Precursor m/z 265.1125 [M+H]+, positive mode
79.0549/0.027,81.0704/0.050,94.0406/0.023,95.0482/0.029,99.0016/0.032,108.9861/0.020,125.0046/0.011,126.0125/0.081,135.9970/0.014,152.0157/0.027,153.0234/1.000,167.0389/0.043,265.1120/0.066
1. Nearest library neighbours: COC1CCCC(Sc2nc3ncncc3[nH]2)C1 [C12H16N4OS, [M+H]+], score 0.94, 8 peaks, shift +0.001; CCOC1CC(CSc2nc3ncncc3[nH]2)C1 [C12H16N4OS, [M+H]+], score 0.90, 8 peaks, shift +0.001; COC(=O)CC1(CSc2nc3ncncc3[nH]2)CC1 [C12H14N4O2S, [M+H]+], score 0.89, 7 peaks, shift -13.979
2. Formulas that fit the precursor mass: C7H11F3N8 (-2.5 ppm), C12H16N4OS (+2.8 ppm), C9H14F6N2 (-3.4 ppm), C10H21N2O2PS (-3.5 ppm); 21 CHNOPSFCl formulas within 10 ppm
3. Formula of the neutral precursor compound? C12H16N4OS
4. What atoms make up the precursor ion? C12H17N4OS+
5. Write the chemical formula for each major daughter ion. 167.0389 C6H7N4S+, 153.0234 C5H5N4S+, 81.0704 C6H9+
6. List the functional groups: methoxy; thioether; imidazole; pyrimidine
7. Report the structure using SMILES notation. COCC1(CSc2nc3ncncc3[nH]2)CCC1
8. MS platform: Bruker timsTOF Pro 2
9. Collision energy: stepped 20/40/60 eV
10. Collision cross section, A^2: 160.9
